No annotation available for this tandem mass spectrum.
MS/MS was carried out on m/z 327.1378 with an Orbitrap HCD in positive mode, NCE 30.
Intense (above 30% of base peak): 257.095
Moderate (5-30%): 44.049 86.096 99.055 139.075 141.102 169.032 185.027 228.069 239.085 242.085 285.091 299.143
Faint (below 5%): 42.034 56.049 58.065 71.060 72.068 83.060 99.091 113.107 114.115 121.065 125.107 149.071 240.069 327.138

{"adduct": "[M+H]+", "formula": "C15H22N2O4S", "smiles": "CCOc1cccc(S(=O)(=O)N2CCN(C(C)C)C(=O)C2)c1"}
